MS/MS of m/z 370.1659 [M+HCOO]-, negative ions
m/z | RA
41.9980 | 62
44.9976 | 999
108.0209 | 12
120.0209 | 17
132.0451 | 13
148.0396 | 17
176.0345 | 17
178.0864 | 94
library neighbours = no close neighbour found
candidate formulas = C20H23NO3 (-0.3 ppm), C10H21F2N7O3 (+0.9 ppm), C13H20FN7O2 (+4.4 ppm); 16 CHNOPSFCl formulas within 5 ppm
formula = C20H23NO3
precursor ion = C21H24NO5-
fragments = 41.9980 CNO-
diagnostic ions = 41.9980 = cyanate
smiles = CC(C)Oc1ccc(C(=O)NCC2(O)Cc3ccccc3C2)cc1
instrument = Orbitrap ID-X
collision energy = NCE 60
